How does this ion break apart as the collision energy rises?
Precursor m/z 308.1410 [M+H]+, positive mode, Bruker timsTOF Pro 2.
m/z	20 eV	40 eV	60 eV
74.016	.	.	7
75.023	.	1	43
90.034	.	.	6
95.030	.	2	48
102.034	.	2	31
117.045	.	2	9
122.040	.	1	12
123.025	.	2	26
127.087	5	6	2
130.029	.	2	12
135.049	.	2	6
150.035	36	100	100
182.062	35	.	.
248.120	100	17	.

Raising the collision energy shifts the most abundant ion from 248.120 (C13H15FN3O+) to 150.035 (C8H5FNO+).
Q: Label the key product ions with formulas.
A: 248.120 C13H15FN3O+, 182.062 C9H9FNO2+, 150.035 C8H5FNO+, 130.029 C8H4NO+, 123.025 C7H4FO+, 122.040 C7H5FN+, 102.034 C7H4N+, 95.030 C6H4F+
Q: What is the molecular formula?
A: C15H18FN3O3
Q: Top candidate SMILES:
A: COC(=O)c1c(F)cccc1NCc1nnc(C(C)(C)C)o1
